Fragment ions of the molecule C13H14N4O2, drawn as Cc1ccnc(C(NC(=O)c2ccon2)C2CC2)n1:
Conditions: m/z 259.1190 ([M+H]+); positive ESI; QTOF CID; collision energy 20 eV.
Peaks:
major (> 30 %): 147.092 [C9H11N2+]
moderate (5–30 %): 132.069 [C8H8N2+], 145.077 [C9H9N2+]
minor (≤ 5 %): 217.073 [C10H9N4O2+], 259.120 [C13H15N4O2+]
Ion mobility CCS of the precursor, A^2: 158.2
